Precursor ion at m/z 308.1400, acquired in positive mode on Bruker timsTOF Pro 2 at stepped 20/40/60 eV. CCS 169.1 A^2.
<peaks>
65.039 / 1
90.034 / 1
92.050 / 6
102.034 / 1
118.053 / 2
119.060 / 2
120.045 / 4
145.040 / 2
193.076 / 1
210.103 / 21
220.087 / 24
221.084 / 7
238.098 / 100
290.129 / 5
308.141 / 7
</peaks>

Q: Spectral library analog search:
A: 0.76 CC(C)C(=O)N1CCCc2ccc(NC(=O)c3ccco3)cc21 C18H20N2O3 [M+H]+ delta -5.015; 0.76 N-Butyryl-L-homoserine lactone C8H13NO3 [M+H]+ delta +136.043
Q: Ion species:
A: [M+H]+
Q: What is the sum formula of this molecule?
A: C18H17N3O2
Q: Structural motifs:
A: amide; benzene ring
Q: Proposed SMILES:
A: c1ccc2nc(-c3ccccc3NC(=O)C(C)C)c(=O)[nH]c2c1
